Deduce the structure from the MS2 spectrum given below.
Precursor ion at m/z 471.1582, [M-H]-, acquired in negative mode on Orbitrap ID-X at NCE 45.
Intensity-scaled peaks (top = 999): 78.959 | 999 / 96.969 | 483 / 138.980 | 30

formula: C22H30FO8P
name: dexamethasone phosphate
smiles: CC1CC2C3CCC4=CC(=O)C=CC4(C)C3(F)C(O)CC2(C)C1(O)C(=O)COP(=O)(O)O
